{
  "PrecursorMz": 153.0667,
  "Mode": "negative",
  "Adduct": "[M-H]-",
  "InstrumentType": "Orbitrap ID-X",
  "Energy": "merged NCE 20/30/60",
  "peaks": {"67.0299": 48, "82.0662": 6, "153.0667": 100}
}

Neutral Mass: 154.0742
Formula: C7H10N2O2
Fragments: 67.0299 C3H3N2-
Groups: carboxylic acid; pyrazole
Smiles: n1(C(C)C(=O)O)cc(C)cn1
